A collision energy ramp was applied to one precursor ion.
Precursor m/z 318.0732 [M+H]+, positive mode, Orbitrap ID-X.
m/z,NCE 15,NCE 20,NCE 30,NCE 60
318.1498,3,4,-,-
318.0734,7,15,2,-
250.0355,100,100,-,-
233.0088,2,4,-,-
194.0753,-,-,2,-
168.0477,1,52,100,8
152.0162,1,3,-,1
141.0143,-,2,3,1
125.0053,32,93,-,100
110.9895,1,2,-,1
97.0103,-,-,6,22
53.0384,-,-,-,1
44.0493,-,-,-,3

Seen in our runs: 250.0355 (C12H12NOS2+) tops the low-energy scan, 125.0053 (C6H5OS+) tops the high-energy scan.
formula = C15H15N3OS2
smiles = s1cc(C)cc1C(=O)NCC(c1ccsc1)n1cccn1
